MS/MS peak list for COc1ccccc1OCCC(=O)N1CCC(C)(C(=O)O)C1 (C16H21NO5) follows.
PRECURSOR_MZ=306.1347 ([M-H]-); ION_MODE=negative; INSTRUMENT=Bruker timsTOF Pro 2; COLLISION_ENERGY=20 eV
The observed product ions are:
108.021 15
123.045 42
138.092 9
182.082 100
306.134 18
